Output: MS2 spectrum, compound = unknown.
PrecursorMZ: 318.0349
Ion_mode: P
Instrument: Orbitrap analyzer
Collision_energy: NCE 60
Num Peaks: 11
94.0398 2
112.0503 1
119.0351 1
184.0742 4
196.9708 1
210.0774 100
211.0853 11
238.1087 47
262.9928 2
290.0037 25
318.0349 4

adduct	[M+H]+
formula	C13H12BrN5
smiles	CCn1cnc2c(Nc3cccc(Br)c3)ncnc21
